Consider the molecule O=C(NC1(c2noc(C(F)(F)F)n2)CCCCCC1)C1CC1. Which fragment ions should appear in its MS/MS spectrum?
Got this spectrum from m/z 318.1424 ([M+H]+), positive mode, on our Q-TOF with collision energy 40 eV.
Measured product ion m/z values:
69.034: 0.23
77.039: 0.05
86.060: 0.22
91.055: 0.05
93.070: 0.12
95.086: 0.12
112.113: 1.00
120.082: 0.09
